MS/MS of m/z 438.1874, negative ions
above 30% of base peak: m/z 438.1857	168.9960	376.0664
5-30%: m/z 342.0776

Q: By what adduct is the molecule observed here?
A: [M+Cl]-
Q: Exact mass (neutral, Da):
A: 403.2184
Q: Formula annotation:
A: C21H27F2N5O
Q: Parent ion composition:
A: C21H27ClF2N5O-
Q: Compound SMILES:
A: CCNc1cc(N2CCCC(CCC(=O)NCc3cc(F)cc(F)c3)C2)ncn1
Q: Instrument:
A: Orbitrap ID-X
Q: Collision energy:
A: merged NCE 15/20/60
